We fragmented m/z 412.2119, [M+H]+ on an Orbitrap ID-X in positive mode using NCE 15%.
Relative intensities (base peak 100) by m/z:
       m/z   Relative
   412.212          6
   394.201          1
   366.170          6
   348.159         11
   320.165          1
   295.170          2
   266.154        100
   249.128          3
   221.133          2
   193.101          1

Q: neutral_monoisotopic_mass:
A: 411.2046
Q: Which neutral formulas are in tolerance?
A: C24H29NO5 (+0.1 ppm), C19H30ClN5O3 (+2.2 ppm), C18H35Cl2N3O3 (-2.2 ppm), C17H26F5N5O (-2.7 ppm), C13H31ClN9O2P (+4.7 ppm); 35 CHNOPSFCl formulas within 5 ppm
Q: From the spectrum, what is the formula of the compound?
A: C24H29NO5
Q: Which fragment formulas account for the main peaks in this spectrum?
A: 366.170 C22H24NO4+; 348.159 C22H22NO3+; 266.154 C18H20NO+
Q: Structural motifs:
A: carboxylic acid, ester, amide, benzene ring
Q: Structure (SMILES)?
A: C(CC(=O)O)C(=O)NC(Cc1ccc(-c2ccccc2)cc1)CC(C)C(=O)OCC
Q: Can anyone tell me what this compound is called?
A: Sacubitril
